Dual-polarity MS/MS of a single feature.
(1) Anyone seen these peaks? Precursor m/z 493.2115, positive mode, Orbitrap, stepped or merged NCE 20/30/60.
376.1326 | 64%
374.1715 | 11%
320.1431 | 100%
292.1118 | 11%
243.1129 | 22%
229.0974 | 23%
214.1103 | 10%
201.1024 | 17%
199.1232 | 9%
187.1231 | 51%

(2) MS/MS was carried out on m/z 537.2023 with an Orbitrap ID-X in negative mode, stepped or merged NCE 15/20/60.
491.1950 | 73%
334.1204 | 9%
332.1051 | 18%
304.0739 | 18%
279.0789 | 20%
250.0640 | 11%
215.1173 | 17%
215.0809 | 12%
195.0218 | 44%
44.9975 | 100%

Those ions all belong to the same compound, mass 492.2042 from 493.2115 as [M+H]+; 492.2041 from 537.2023 as [M+HCOO]-.
Elemental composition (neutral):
C23H32N4O6S
Which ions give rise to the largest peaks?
from the [M+H]+ precursor, 376.1326 C18H22N3O4S+, 320.1431 C16H22N3O2S+, 243.1129 C14H15N2O2+, 229.0974 C13H13N2O2+, 187.1231 C12H15N2+
Structure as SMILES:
O=C1C2CCCCN2c2ccc(S(=O)(=O)N3CCCC3)cc2N1CC(=O)NCC1COCCO1
